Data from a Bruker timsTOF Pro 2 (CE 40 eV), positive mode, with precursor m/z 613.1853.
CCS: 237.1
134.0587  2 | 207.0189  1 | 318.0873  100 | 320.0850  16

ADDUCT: [2M+Na]+
FORMULA: C15H18ClNO3
SMILES: Cc1cc(Cl)c(C(=O)N2CCCC2CC(=O)O)cc1C
NAME: 2-[1-(2-chloro-4,5-dimethylbenzoyl)pyrrolidin-2-yl]acetic acid
